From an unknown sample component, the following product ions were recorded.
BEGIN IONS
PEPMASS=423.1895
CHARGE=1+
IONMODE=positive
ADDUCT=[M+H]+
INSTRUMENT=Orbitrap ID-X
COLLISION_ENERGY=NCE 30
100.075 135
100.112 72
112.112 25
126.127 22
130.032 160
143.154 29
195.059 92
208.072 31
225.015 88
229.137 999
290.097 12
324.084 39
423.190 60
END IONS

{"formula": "C20H30N4O2S2", "smiles": "Cc1sc2nc(CSC(C)C(=O)NCCN3CCCC(C)C3)[nH]c(=O)c2c1C"}
